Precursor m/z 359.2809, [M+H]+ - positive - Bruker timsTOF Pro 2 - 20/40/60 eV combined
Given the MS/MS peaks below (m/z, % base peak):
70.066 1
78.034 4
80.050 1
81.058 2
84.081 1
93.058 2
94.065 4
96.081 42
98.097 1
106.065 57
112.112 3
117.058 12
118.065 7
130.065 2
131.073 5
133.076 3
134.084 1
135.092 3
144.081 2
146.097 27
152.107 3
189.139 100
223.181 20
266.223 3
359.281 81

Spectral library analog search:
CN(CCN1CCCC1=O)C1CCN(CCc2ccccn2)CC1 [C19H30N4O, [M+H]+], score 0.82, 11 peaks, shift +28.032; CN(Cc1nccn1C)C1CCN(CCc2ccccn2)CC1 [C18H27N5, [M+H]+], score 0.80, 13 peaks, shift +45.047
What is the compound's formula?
C21H34N4O
Which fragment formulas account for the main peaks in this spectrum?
223.181 C13H23N2O+; 189.139 C12H17N2+; 146.097 C10H12N+; 131.073 C9H9N+; 118.065 C8H8N+; 117.058 C8H7N+; 106.065 C7H8N+; 96.081 C6H10N+
Resolved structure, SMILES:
CC(C)N1CCCC(N(C)C2CCN(CCc3ccccn3)CC2)C1=O
